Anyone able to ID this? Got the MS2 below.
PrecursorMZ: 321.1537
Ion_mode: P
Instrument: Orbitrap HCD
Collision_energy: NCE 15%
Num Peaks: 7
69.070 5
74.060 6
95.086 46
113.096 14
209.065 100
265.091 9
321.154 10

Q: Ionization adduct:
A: [M+H]+
Q: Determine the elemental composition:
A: C13H19F3N4O2
Q: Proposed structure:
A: CC1(C)CC(NC(=O)Nc2cnn(CC(F)(F)F)c2)CCO1
